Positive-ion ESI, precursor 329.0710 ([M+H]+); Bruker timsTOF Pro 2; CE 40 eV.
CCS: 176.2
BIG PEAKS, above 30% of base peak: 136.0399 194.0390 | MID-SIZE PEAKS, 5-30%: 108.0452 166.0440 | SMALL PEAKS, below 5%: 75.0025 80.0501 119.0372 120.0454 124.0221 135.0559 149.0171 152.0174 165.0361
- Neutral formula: C15H12N4O3S
- What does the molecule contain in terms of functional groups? amide; pyridine; furan
- Structure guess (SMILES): Cc1ccc(C(=O)Nc2nnc(C=Cc3ccco3)s2)c(=O)[nH]1
- Compound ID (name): N-{5-[2-(furan-2-yl)ethenyl]-1,3,4-thiadiazol-2-yl}-6-methyl-2-oxo-1,2-dihydropyridine-3-carboxamide
